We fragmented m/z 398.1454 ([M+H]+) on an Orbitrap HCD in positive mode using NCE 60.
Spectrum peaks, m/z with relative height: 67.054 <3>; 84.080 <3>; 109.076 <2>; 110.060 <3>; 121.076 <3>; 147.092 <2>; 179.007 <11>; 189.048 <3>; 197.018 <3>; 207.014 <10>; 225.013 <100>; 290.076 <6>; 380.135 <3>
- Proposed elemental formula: C20H20FN5OS
- Structure, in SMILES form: Cc1cccc(NCC2CCCN2C(=O)c2csc(-c3ncccc3F)n2)n1
